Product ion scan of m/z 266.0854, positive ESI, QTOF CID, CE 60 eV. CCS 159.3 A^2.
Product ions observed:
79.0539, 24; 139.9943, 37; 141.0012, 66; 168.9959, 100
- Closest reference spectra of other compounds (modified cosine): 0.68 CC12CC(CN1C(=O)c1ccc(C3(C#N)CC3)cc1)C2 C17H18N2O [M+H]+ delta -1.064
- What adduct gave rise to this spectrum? [M+H-CH3OH]+
- If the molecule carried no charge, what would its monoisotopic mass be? 297.1035
- Formula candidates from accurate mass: C14H19NO4S (+2.9 ppm), C10H19NO9 (-5.5 ppm), C9H20ClN5O2S (+5.8 ppm); 29 CHNOPSFCl formulas within 10 ppm
- Which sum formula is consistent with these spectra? C14H19NO4S
- What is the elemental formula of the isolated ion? C13H16NO3S+
- Note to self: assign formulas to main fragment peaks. 168.9959 C7H5O3S+, 141.0012 C6H5O2S+, 139.9943 C6H4O2S+, 79.0539 C6H7+
- Give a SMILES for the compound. COC(=O)c1ccc(C(=O)NC2CCCCC2OC)s1
